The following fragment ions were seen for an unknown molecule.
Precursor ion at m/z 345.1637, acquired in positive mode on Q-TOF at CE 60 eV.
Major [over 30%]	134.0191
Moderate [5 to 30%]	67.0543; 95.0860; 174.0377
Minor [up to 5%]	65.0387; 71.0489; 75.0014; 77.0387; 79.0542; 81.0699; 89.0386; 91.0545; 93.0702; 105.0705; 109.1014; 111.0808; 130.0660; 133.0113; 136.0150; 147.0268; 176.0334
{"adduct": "[M+H]+", "diagnostic_ions": "77.0387 = phenyl", "formula": "C19H24N2O2S", "rdbe": "9", "groups": "amide; benzene ring; thiazole", "smiles": "C(=O)(CC1CCOC(CC)C1)NCc1nc(-c2ccccc2)cs1", "name": "2-(2-ethyloxan-4-yl)-N-[(4-phenyl-1,3-thiazol-2-yl)methyl]acetamide"}
